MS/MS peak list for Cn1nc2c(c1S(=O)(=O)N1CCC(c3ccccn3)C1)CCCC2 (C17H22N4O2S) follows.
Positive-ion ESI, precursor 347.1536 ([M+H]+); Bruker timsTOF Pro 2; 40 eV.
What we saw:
>30% | 211.0542 147.0922 118.0657 106.0657
5-30% | 199.0546 135.0923 120.0794 119.0642 94.0658 93.0455 80.0502
<5% | 181.0434 151.0869 132.0739 130.0658 117.0581
